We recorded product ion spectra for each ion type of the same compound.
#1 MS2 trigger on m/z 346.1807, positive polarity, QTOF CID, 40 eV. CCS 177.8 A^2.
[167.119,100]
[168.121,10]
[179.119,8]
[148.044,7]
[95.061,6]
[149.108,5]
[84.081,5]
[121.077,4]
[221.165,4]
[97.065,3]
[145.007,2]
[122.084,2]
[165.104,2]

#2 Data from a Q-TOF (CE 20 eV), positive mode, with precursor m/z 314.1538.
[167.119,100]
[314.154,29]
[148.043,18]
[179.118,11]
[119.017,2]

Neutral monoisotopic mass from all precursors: 345.1734 from 346.1807 as [M+H]+; 345.1727 from 314.1538 as [M+H-CH3OH]+.
1. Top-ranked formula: C15H27N3O4S
2. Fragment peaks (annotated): from the [M+H-CH3OH]+ precursor, 179.118 C10H15N2O+, 167.119 C9H15N2O+, 148.043 C5H10NO2S+
3. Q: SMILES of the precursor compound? COC(C)(C)CS(=O)(=O)NCC1CCCOC1c1ccnn1C
